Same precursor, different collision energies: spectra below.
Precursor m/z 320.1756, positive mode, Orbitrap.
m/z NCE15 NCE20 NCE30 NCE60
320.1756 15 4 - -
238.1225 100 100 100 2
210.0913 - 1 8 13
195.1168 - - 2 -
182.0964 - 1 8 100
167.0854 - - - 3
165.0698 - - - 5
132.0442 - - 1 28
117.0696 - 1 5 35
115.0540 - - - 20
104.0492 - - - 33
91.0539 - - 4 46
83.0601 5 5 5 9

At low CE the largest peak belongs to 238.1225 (C16H16NO+); by high CE, 182.0964 (C13H12N+) is largest.
Question: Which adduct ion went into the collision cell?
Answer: [M+H]+
Question: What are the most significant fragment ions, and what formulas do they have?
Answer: 238.1225 C16H16NO+, 210.0913 C14H12NO+, 182.0964 C13H12N+, 132.0442 C8H6NO+, 104.0492 C7H6N+
Question: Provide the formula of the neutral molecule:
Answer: C20H21N3O
Question: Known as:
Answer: Imidafenacin
Question: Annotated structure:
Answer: Cc1nccn1CCC(C(N)=O)(c1ccccc1)c1ccccc1
